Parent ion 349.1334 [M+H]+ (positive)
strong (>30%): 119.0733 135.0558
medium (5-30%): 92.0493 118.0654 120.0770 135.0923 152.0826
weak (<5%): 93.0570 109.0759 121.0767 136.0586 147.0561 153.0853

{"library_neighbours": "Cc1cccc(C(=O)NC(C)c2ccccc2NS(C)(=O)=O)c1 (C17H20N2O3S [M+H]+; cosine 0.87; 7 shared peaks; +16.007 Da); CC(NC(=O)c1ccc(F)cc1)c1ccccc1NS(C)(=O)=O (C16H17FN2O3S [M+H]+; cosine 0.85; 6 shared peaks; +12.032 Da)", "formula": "C16H20N4O3S", "fragments": "152.0826 C7H10N3O+, 135.0923 C8H11N2+, 135.0558 C7H7N2O+, 119.0733 C8H9N+, 118.0654 C8H8N+", "smiles": "CC(NC(=O)NCc1cccnc1)c1ccccc1NS(C)(=O)=O", "name": "1-[1-(2-methanesulfonamidophenyl)ethyl]-3-[(pyridin-3-yl)methyl]urea", "instrument": "Bruker timsTOF Pro 2", "collision_energy": "40 eV", "ccs": "174.7"}
